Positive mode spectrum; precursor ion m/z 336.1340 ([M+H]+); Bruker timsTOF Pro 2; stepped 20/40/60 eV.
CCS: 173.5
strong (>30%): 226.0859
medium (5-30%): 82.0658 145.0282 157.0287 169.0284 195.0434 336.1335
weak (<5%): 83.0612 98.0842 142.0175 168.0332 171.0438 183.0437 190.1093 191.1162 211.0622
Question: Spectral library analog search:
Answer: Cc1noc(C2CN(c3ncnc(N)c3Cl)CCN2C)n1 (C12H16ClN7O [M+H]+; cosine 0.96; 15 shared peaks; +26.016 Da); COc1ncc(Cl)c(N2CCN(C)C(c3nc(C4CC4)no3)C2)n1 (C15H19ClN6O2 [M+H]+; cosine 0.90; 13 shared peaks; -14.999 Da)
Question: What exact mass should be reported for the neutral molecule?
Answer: 335.1261
Question: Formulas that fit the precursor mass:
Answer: C10H19FN7O3P (-1.1 ppm), C14H18ClN7O (+1.8 ppm), C17H16F3N3O (+6.5 ppm), C15H21N5S2 (+8.6 ppm); 60 CHNOPSFCl formulas within 10 ppm
Question: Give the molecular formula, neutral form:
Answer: C14H18ClN7O
Question: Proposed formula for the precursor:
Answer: C14H19ClN7O+
Question: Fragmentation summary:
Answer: 226.0859 C9H13ClN5+, 169.0284 C6H6ClN4+, 157.0287 C5H6ClN4+, 145.0282 C4H6ClN4+, 82.0658 C5H8N+
Question: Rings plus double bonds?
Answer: 9
Question: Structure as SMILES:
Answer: o1nc(C2CC2)nc1C1CN(c2ncnc(N)c2Cl)CCN1C
